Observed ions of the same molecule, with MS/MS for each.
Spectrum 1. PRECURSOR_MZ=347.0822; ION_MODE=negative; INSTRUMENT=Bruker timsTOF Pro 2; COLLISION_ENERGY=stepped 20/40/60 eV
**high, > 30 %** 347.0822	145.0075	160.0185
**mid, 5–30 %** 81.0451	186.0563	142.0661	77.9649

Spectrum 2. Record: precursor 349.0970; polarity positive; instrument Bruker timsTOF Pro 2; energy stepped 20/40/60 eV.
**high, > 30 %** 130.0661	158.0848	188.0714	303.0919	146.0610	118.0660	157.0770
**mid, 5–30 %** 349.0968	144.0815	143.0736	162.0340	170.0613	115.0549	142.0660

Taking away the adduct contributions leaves 348.0895 from 347.0822 as [M-H]-, 348.0897 from 349.0970 as [M+H]+.
1. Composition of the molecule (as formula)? C15H16N4O4S
2. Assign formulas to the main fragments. from the [M-H]- precursor, 186.0563 C11H8NO2-, 160.0185 C4H6N3O2S-, 145.0075 C4H5N2O2S-, 142.0661 C10H8N-, 81.0451 C4H5N2-
3. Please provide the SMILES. Cn1nccc1S(=O)(=O)NC(Cc1c[nH]c2ccccc12)C(=O)O
4. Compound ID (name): (2S)-3-(1H-indol-3-yl)-2-(1-methyl-1H-pyrazole-5-sulfonamido)propanoic acid
